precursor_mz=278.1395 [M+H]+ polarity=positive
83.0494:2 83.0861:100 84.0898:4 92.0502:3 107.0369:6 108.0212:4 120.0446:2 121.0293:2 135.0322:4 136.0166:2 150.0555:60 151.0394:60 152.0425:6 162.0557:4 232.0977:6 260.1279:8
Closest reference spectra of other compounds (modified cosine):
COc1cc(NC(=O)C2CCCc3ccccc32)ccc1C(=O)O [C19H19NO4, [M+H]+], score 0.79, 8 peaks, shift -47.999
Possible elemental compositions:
C15H19NO4 (+2.9 ppm), C9H20N5O3P (+6.7 ppm), C10H19F4NO3 (+7.6 ppm); 16 CHNOPSFCl formulas within 10 ppm
Provide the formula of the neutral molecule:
C15H19NO4
Neutral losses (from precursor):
H2O (water) to 260.1279
Assigned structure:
CCC1(C(=O)Nc2ccc(C(=O)O)c(OC)c2)CCC1
Instrument:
Bruker timsTOF Pro 2
Which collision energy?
40 eV
CCS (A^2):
273.0
